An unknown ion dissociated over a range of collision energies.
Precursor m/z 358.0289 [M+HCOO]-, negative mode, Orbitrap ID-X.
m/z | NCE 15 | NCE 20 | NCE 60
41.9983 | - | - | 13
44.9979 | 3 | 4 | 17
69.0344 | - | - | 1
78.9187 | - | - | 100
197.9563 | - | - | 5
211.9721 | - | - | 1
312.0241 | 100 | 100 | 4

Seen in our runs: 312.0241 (C13H15BrNO3-) tops the low-energy scan, 78.9187 (Br-) tops the high-energy scan.
FRAGMENTS	312.0241 C13H15BrNO3-; 78.9187 Br-; 41.9983 CNO-
FORMULA	C13H16BrNO3
SMILES	C1CC(O)(CNC(=O)c2cccc(Br)c2)CCO1
